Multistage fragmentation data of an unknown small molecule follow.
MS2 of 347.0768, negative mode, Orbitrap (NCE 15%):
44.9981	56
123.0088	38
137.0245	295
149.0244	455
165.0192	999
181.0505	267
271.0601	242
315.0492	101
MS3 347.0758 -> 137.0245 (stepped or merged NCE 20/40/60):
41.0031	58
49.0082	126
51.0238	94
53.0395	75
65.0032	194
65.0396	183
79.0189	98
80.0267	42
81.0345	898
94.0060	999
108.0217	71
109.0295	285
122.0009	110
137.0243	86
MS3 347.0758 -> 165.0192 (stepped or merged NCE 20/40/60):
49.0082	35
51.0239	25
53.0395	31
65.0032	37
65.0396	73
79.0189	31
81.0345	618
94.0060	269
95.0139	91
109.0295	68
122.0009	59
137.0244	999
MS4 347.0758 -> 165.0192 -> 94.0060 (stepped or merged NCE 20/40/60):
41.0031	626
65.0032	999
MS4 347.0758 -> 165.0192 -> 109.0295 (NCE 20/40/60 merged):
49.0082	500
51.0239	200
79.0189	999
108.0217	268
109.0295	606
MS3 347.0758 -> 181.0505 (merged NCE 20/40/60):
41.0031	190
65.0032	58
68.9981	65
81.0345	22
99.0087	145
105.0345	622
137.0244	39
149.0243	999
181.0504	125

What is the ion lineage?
C17H15O8- -(C10H10O5)-> C7H5O3-
C17H15O8- -(C9H10O4)-> C8H5O4- -(C2O2)-> C6H5O2-
C17H15O8- -(C8H6O4)-> C9H9O4-
- How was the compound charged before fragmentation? [M-H]-
- What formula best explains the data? C17H16O8
- Based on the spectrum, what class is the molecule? Benzenoids > Benzene and substituted derivatives > Diphenylethers
- Proposed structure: COC(=O)c1c(O)cc(C)cc1Oc1c(OC)cc(O)cc1C(=O)O
